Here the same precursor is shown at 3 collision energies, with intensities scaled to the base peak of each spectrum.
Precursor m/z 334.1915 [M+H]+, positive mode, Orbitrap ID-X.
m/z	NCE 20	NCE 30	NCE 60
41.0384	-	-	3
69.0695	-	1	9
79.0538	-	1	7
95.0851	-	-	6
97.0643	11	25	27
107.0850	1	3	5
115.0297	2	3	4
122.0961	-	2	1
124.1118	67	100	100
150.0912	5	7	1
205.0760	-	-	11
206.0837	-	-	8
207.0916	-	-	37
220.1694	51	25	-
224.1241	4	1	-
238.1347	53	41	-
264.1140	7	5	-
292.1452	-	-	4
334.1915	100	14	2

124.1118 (C8H14N+) becomes the base peak at high energy, while 334.1915 (C18H25FN3O2+) holds that role at low energy.
MS2 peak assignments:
238.1347 C12H17FN3O+; 220.1694 C14H22NO+; 124.1118 C8H14N+; 97.0643 C6H9O+
What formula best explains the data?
C18H24FN3O2
Output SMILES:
CC1(C)CC1C(=O)N1CC2CCCC2(COc2ncc(F)cn2)C1
